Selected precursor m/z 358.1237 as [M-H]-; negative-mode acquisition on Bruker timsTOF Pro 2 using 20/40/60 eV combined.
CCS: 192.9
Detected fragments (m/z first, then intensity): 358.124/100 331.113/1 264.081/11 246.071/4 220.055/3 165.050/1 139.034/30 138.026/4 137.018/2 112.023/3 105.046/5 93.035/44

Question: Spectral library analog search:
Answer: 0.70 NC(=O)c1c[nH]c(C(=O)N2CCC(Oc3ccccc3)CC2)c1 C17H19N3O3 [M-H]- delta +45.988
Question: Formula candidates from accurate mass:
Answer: C18H21N3O3S (+1.7 ppm), C10H17F4N7O3 (-5.4 ppm), C15H25N3O3S2 (-7.7 ppm), C14H23ClN5O2P (+8.9 ppm); 80 CHNOPSFCl formulas within 10 ppm
Question: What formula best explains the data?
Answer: C18H21N3O3S
Question: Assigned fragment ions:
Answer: 264.081 C12H14N3O2S-; 246.071 C12H12N3OS-; 139.034 C6H7N2S-; 138.026 C6H6N2S-; 93.035 C6H5O-
Question: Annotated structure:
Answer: O=C(CN1CC(O)C(Oc2ccccc2)C1)Nc1nc2c(s1)CCC2
